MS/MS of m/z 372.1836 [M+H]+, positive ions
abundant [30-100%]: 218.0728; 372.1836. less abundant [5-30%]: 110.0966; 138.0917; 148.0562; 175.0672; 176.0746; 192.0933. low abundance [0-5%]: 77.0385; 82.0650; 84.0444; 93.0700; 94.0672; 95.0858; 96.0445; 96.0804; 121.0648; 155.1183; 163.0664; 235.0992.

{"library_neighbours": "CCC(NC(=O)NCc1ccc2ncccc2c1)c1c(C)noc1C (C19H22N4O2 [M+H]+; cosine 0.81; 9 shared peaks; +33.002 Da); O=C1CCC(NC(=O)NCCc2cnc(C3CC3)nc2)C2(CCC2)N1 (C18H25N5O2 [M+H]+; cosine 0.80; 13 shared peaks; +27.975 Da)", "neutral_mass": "371.1758", "formula": "C19H22FN5O2", "fragments": "218.0728 C11H9FN3O+, 176.0746 C10H9FN2+, 138.0917 C8H12NO+", "diagnostic_ions": "77.0385 = phenyl", "groups": "lactam; urea; benzene ring; imidazole; aryl fluoride", "smiles": "c1cc(-n2ccnc2)c(F)cc1CNC(=O)NC1CCC(=O)NC1C1CC1", "instrument": "Bruker timsTOF Pro 2", "collision_energy": "20/40/60 eV combined", "ccs": "185.3"}
